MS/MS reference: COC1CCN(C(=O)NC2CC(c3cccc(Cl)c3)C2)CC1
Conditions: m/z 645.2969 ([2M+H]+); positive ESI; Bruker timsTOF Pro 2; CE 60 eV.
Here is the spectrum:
mass: [84.081, 116.107, 142.087, 323.153, 114.056, 82.067]
intensity: [100, 60, 50, 4, 3, 2]
ann: ["C5H10N+", "C6H14NO+", "C7H12NO2+", "C17H24ClN2O2+", "C5H8NO2+", null]
CCS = 252.9
